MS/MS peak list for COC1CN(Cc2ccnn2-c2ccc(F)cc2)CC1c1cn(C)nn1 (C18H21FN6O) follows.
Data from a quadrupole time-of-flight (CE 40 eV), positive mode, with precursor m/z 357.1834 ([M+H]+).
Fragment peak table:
121.0457[0.02]
135.0484[0.14]
148.0563[0.71]
155.0610[0.03]
174.0594[0.04] <C10H7FN2+>
175.0671[1.00] <C10H8FN2+>
177.0827[0.02] <C10H10FN2+>
